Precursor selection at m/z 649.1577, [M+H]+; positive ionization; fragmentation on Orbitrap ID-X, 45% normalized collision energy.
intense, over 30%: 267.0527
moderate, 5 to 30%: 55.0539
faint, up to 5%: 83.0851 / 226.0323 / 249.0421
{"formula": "C29H34Cl2N6O3S2", "fragments": "267.0527 C12H12ClN2O3+, 55.0539 C4H7+", "class": "Diazinanes / Piperazines", "smiles": "O=C(Nc1nc(-c2cc(Cl)cs2)c(N2CCN(C3CCCCC3)CC2)s1)c1cnc(N2CCC(C(=O)O)CC2)c(Cl)c1", "name": "Avatrombopag"}
